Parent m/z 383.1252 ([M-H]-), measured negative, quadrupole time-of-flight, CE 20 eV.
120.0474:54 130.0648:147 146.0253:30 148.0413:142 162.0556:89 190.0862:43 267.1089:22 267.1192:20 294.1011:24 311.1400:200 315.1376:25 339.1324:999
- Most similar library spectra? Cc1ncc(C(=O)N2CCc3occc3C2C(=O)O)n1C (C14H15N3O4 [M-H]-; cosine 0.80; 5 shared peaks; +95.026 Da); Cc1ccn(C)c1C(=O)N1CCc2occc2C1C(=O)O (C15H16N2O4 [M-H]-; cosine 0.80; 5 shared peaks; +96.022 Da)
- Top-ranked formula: C20H20N2O6
- Main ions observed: 311.1400 C18H19N2O3-, 162.0556 C9H8NO2-, 148.0413 C8H6NO2-
- Record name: 2-methoxy-5-{[2-(2-methyl-3-oxo-3,4-dihydro-2H-1,4-benzoxazin-4-yl)acetamido]methyl}benzoic acid
- Tentative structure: COc1ccc(CNC(=O)CN2C(=O)C(C)Oc3ccccc32)cc1C(=O)O
